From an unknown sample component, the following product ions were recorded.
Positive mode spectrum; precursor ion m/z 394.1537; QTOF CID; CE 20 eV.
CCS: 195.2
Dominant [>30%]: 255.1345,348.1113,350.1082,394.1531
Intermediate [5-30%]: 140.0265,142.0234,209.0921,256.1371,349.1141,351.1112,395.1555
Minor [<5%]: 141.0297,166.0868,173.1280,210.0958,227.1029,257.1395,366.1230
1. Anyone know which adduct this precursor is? [M+H]+
2. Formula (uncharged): C19H24ClN3O4
3. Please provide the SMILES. C1CC(NC(=O)OCC)CN(C(=O)C2CC(=O)N(c3ccc(Cl)cc3)C2)C1
